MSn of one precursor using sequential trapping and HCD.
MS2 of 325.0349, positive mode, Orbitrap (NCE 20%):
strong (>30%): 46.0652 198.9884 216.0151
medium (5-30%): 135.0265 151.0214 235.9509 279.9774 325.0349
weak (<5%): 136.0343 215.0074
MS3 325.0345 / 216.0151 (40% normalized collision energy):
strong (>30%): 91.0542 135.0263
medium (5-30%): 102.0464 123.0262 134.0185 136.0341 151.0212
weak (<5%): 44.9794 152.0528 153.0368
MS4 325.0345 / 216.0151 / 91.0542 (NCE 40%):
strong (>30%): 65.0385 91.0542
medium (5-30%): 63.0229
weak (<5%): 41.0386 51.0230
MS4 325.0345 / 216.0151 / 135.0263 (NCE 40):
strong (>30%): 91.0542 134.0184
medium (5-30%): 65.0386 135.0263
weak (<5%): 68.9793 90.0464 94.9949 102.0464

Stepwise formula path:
C10H17N2O4S3+, minus C2H7NO2S gives C8H10NO2S2+, minus H3NO2S gives C8H7S+
ADDUCT: [M+H]+
FORMULA: C10H16N2O4S3
NAME: dorzolamide
SMILES: c12cc(S(N)(=O)=O)sc1S(=O)(=O)C(C)CC2NCC
